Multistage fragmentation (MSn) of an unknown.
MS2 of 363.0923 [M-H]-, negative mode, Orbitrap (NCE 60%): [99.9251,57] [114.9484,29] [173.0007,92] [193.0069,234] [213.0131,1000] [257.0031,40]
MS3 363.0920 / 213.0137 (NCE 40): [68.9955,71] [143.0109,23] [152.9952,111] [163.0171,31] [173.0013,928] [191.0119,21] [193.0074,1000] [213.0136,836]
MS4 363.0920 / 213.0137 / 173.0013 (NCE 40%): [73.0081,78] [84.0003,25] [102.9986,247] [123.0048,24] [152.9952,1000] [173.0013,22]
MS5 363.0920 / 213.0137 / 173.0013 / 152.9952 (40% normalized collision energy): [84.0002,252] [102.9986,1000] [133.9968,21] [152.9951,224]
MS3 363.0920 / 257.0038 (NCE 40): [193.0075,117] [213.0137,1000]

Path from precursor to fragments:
C16H13F6N2O-, minus C8H10N2O gives C8H3F6-, minus F2H2 gives C8HF4-
formula: C16H14F6N2O
smiles: O=C(NCCCn1cccc1)c1cc(C(F)(F)F)cc(C(F)(F)F)c1
